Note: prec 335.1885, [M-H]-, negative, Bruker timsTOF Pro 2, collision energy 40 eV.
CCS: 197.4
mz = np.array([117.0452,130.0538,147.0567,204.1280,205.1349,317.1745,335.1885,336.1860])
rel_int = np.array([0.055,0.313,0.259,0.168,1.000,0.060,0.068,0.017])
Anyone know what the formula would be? C20H24N4O
Which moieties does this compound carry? amide; aniline nitrogen; benzene ring; pyrazole
Please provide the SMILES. Cc1ccc(NCc2cccc3cn[nH]c23)cc1NC(=O)C(C)(C)C
